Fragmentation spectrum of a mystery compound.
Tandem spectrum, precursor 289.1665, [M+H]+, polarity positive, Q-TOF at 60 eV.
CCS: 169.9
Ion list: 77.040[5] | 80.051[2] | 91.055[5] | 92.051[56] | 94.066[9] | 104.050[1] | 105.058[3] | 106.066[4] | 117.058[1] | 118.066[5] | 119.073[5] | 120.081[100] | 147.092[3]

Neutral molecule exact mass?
288.1586
What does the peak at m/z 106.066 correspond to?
C7H8N+
How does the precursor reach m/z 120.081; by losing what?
C7H11N3O2
Formula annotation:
C15H20N4O2
How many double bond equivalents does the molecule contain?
8
Substructures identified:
tertiary amine, pyridine
Connectivity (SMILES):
Cc1ccnc(C(C)N2CC(OCc3nc(C)no3)C2)c1
